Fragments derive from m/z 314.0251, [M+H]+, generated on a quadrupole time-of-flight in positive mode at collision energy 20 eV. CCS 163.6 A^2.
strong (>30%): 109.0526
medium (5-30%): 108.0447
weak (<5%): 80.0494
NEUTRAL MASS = 313.0176
FORMULA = C13H12ClNO4S
RDBE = 8
SMILES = c1ccc(O)c(NS(=O)(=O)c2cc(Cl)ccc2OC)c1
